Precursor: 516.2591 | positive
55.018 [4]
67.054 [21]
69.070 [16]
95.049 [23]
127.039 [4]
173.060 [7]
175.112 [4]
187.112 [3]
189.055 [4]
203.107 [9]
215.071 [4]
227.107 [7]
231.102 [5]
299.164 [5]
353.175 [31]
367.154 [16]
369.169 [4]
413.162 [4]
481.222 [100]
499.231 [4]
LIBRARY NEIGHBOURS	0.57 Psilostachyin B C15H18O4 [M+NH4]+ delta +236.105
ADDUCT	[M+NH4]+
CANDIDATE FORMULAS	C28H34O8 (-0.2 ppm), C24H31ClN8O2 (-1.2 ppm), C21H32ClFN8O3 (-3.4 ppm), C24H36ClFN4O2S (+4.3 ppm); 134 CHNOPSFCl formulas within 5 ppm
FORMULA	C28H34O8
INSTRUMENT	Orbitrap ID-X
COLLISION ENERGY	stepped or merged NCE 15/20/60
